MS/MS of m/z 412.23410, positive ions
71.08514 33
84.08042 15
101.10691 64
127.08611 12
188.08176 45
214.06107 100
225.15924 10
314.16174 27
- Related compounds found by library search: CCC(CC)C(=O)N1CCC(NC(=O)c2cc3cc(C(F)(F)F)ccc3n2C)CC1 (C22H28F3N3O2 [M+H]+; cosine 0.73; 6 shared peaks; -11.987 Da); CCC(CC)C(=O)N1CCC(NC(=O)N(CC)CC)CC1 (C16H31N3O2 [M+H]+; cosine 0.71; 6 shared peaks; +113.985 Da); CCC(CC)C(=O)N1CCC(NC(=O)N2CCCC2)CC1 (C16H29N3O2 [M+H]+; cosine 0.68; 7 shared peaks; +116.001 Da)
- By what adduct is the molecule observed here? [M+H]+
- So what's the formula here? C22H29N5O3
- Label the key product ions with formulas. 314.16174 C16H20N5O2+, 214.06107 C11H8N3O2+, 188.08176 C10H10N3O+, 101.10691 C5H13N2+, 71.08514 C5H11+
- Are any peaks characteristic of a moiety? 84.08042 = tetrahydropyridinium (piperidine type)
- SMILES: CCC(CC)C(=O)N1CCC(NC(=O)Nc2ccc(Oc3cccnc3)nc2)CC1
- Which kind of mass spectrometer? Orbitrap ID-X
- CE: 30% (normalized)
